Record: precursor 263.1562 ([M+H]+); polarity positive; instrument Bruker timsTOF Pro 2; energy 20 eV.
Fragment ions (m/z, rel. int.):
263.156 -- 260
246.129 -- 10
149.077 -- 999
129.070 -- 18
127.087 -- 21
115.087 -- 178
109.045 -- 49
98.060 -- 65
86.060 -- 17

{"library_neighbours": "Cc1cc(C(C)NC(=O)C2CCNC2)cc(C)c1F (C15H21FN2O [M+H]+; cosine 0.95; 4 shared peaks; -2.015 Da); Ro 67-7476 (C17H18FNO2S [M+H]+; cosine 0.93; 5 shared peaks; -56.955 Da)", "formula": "C15H19FN2O", "fragments": "149.077 C10H10F+; 115.087 C5H11N2O+; 109.045 C7H6F+; 98.060 C5H8NO+", "groups": "amide, tertiary amine, benzene ring, pyrrolidine, aryl fluoride", "smiles": "NC(=O)C1CCN(CC2CC2c2ccc(F)cc2)C1"}
